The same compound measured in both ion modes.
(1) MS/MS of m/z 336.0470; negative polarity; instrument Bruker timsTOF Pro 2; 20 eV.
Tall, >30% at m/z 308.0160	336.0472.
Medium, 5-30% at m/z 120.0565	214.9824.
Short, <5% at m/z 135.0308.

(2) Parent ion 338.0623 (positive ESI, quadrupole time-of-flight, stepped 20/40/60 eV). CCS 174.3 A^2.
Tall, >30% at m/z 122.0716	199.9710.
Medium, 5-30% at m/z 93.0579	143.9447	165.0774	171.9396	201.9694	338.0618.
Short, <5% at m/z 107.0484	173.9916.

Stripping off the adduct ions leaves 337.0543 from 336.0470 as [M-H]-, 337.0550 from 338.0623 as [M+H]+.
From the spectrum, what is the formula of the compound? C13H16BrN5O
What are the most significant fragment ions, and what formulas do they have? from the [M-H]- precursor, 308.0160 C11H11BrN5O-, 214.9824 C7H8BrN2O-, 120.0565 C6H6N3-
Name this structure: 4-bromo-1-ethyl-N-[1-(4H-1,2,4-triazol-3-yl)cyclobutyl]-1H-pyrrole-2-carboxamide
Molecular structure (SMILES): CCn1cc(Br)cc1C(=O)NC1(c2nnc[nH]2)CCC1
